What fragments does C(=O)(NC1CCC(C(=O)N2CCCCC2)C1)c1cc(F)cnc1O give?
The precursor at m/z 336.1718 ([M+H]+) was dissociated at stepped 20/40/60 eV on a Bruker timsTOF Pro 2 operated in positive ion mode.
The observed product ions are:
LARGE, > 30 %: 251.083; 140.015; 336.173; 139.031; 112.076. MEDIUM, 5–30 %: 112.020; 86.097; 111.036; 180.139; 84.025. SMALL, ≤ 5 %: 69.071; 95.050; 157.041; 113.060.
Collision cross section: 181.2
